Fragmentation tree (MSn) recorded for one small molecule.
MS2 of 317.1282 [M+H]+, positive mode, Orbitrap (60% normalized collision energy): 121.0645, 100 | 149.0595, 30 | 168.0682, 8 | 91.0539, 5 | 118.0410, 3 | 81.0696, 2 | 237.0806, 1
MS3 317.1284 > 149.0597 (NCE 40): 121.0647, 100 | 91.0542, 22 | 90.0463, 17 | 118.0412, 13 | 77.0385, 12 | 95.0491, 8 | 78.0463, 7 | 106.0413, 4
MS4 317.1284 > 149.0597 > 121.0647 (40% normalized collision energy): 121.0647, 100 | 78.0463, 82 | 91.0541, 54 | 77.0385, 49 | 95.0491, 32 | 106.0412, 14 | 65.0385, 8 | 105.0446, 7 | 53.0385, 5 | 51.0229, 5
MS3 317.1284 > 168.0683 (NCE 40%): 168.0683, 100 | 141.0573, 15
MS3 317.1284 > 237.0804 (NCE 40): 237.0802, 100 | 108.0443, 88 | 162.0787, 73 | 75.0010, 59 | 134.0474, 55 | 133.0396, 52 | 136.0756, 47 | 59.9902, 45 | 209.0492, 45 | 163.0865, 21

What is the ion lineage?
C20H17N2O2+ -(C11H8N2)-> C9H9O2+ -(CO)-> C8H9O+
C20H17N2O2+ -(C9H9O2)-> C11H8N2+
formula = C20H16N2O2
smiles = CC(=O)Oc1ccc(Cn2cnc3cc4ccccc4cc32)cc1
